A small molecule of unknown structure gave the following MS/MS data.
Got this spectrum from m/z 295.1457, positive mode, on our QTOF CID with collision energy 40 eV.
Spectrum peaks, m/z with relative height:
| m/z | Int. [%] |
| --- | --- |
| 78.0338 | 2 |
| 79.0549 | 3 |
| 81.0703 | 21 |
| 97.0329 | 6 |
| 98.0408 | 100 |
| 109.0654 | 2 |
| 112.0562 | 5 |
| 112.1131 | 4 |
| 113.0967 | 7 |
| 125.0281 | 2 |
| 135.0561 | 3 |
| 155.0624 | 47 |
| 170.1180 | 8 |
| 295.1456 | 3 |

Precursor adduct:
[M+H]+
MolecularFormula:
C15H19FN2O3
Identify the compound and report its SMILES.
Fc1cnccc1C(=O)N(C)C1(C(=O)OC)CCCCC1
Substance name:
methyl 1-(N-methyl-3-fluoropyridine-4-amido)cyclohexane-1-carboxylate
